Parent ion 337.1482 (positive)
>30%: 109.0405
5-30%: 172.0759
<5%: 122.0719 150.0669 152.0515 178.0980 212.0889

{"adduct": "[M+H]+", "candidate_formulas": "C16H18F2N4O2 (+3.4 ppm), C21H21ClN2 (+4.8 ppm), C13H22ClF5N2 (+5.2 ppm), C12H24ClF3N2O3 (-5.4 ppm), C16H24N4S2 (-9.9 ppm); 52 CHNOPSFCl formulas within 10 ppm", "formula": "C16H18F2N4O2", "fragments": "212.0889 C11H12F2NO+, 172.0759 C11H10NO+", "name": "N-{1-[2-(difluoromethoxy)phenyl]pyrrolidin-3-yl}-1-methyl-1H-pyrazole-4-carboxamide", "smiles": "Cn1cc(C(=O)NC2CCN(c3ccccc3OC(F)F)C2)cn1", "instrument": "Bruker timsTOF Pro 2", "collision_energy": "40 eV", "ccs": "175.0"}
